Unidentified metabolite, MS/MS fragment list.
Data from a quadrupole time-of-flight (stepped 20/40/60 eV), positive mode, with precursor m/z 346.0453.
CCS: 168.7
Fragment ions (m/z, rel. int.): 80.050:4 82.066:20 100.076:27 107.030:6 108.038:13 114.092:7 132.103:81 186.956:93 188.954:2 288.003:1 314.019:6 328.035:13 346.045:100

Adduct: [M+H]+
Neutral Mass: 345.0376
Precursor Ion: C14H18BrFNO3+
Fragments: 328.035 C14H16BrFNO2+, 186.956 C7H5BrF+, 132.103 C6H14NO2+, 114.092 C6H12NO+, 108.038 C7H5F+, 107.030 C7H4F+, 100.076 C5H10NO+, 82.066 C5H8N+
Neutral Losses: H2O (water) to 328.035
Formula: C14H17BrFNO3
Rdbe: 6
Groups: amide; alcohol; methoxy; benzene ring; pyrrolidine; aryl fluoride; aryl bromide
Smiles: COC1CC(CO)N(C(=O)Cc2ccc(F)c(Br)c2)C1
